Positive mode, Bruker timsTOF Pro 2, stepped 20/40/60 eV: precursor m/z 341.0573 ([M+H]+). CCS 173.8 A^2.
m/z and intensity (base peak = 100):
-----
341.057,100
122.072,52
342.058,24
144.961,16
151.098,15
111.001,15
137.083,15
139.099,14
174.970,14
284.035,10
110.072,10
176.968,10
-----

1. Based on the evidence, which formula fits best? C14H14Cl2N4O2
2. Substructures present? amide, benzene ring, aryl chloride
3. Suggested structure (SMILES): O=C(COc1cc(Cl)cc(Cl)c1)NCc1nncn1C1CC1
